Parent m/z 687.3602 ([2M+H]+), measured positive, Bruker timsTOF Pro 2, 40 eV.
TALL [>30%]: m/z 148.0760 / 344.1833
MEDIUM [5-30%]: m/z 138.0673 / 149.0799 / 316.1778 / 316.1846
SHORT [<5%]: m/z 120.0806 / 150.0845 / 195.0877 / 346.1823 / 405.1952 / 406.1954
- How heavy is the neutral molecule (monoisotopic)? 343.1757
- Empirical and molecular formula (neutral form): C16H21N7O2
- Which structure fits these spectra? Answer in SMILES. C(=O)(c1ccc(N(C)C)cc1)N1CCN(C(=O)Cn2cnnn2)CC1
